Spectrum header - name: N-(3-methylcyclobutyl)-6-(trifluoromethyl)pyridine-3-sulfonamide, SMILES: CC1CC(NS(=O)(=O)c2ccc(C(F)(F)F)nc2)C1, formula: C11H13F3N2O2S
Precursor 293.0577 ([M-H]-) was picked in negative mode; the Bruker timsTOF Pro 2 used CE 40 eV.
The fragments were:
mz,intensity
160.038,999
146.022,356
167.042,228
187.049,228
251.010,69
166.035,49
209.984,44
147.036,36
187.012,34
162.017,30
185.033,25
Collision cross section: 159.5
